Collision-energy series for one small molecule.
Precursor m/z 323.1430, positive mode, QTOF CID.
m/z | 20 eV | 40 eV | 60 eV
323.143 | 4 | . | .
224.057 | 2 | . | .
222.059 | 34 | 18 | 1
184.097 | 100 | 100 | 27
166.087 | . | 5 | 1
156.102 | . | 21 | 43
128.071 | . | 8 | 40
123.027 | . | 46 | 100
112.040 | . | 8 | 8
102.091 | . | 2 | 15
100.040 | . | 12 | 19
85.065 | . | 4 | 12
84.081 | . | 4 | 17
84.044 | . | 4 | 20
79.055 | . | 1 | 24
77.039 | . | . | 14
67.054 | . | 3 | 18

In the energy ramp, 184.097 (C9H14NO3+) starts as the base peak and 123.027 (C7H7S+) ends as it.
Name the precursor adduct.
[M+H]+
Fragment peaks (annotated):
222.059 C11H12NO2S+, 184.097 C9H14NO3+, 156.102 C8H14NO2+, 128.071 C6H10NO2+, 123.027 C7H7S+, 102.091 C5H12NO+, 100.040 C4H6NO2+, 85.065 C5H9O+
Give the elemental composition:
C16H22N2O3S
Structure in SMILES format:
O=C(CCC(=O)N1CCC(CO)C1)N1CCc2sccc2C1
